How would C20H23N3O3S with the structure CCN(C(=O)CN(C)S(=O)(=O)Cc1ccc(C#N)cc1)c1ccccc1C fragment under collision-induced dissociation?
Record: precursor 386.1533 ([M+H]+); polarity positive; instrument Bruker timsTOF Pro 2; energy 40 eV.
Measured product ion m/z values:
89.039 ; intensité 4 <C7H5+>
116.050 ; intensité 100 <C8H6N+>
134.061 ; intensité 3 <C8H8NO+>
134.097 ; intensité 4 <C9H12N+>
136.113 ; intensité 3 <C9H14N+>
148.112 ; intensité 9 <C10H14N+>
159.092 ; intensité 31 <C10H11N2+>
174.092 ; intensité 4 <C11H12NO+>
176.107 ; intensité 2 <C11H14NO+>
205.134 ; intensité 13 <C12H17N2O+>
